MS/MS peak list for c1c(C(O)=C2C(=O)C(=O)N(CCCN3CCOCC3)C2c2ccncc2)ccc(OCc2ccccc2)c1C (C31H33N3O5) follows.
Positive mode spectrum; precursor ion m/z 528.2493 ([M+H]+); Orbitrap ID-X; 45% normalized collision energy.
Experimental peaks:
{"peaks": [[330.146,52,"C17H20N3O4+"],[261.088,209],[243.077,1000,"C13H11N2O3+"],[225.092,290,"C15H13O2+"],[215.082,54,"C12H11N2O2+"],[187.051,90,"C10H7N2O2+"],[147.092,162,"C9H11N2+"],[128.107,37,"C7H14NO+"],[126.091,181,"C7H12NO+"],[119.060,184,"C7H7N2+"],[100.076,45,"C5H10NO+"],[91.054,557,"C7H7+"]]}
